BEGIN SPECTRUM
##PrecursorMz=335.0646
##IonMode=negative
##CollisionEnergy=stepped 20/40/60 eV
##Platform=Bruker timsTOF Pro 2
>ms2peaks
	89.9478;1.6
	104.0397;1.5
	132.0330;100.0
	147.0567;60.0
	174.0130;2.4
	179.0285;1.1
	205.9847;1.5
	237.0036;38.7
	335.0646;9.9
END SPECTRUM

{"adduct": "[M-H]-", "neutral_mass": "336.0715", "formula": "C14H16N4O2S2", "rdbe": "9", "groups": "amide; methoxy; aniline nitrogen; thioether; benzene ring", "smiles": "COc1ccccc1Nc1nnc(SCC(=O)NC2CC2)s1"}
